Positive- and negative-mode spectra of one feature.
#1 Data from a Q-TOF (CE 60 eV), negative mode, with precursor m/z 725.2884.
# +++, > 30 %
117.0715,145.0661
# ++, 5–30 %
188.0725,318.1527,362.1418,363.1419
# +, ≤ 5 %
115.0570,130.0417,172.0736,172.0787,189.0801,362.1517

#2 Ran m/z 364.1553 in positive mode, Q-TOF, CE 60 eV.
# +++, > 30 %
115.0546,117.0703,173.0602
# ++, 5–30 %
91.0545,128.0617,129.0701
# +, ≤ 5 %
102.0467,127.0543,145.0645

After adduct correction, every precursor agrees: 363.1478 from 725.2884 as [2M-H]-, 363.1480 from 364.1553 as [M+H]+.
1. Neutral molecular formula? C22H21NO4
2. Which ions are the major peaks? from the [M+H]+ precursor, 173.0602 C11H9O2+; 129.0701 C10H9+; 117.0703 C9H9+; 115.0546 C9H7+; 91.0545 C7H7+
3. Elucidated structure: Cc1cc2cc(C(=O)N3CC(C(=O)O)C(c4ccccc4)C3)oc2cc1C
